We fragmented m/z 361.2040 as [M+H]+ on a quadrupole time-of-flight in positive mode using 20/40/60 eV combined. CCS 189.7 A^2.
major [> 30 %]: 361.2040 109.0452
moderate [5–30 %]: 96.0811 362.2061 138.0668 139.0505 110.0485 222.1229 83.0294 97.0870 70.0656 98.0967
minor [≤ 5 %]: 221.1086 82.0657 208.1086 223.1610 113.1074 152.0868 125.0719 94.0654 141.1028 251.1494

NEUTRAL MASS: 360.1962
PRECURSOR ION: C19H26FN4O2+
FRAGMENTS: 139.0505 C6H7N2O2+; 109.0452 C7H6F+; 96.0811 C6H10N+
DIAGNOSTIC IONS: 109.0452 = fluorobenzyl
FORMULA: C19H25FN4O2
SMILES: c1(C)nn(C)c(OC)c1C(=O)NC1CCN(Cc2ccc(F)cc2)CC1
